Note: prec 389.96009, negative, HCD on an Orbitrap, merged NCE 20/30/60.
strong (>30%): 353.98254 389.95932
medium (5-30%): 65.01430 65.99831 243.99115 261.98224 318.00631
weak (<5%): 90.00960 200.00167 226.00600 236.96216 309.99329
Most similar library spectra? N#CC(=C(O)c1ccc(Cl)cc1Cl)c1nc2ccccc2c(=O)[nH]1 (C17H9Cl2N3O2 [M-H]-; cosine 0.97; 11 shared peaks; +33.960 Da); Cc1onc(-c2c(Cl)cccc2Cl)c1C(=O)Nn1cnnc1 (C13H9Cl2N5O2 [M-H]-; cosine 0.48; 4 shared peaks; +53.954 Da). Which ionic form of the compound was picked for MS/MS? [M-H]-. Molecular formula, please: C17H8Cl3N3O2. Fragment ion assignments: 353.98254 C17H6Cl2N3O2-; 318.00631 C17H5ClN3O2-; 243.99115 C11H3ClN3O2-; 200.00167 C10H3ClN3-; 65.99831 C3NO-. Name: Ciliobrevin D. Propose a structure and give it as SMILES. N#CC(=C(O)c1ccc(Cl)cc1Cl)c1nc2cc(Cl)ccc2c(=O)[nH]1.
